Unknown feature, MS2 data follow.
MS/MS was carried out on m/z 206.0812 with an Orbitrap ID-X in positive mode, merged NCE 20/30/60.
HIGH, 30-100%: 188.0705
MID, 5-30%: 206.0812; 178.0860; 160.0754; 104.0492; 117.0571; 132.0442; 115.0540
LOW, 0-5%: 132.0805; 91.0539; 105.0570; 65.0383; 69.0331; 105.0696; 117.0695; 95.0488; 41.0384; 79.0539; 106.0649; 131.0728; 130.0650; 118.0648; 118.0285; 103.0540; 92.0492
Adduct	[M+H]+
Formula	C11H11NO3
Smiles	N1(c2cccc(C(=O)O)c2)CCCC1=O
Name	3-(2-oxopyrrolidin-1-yl)benzoic acid
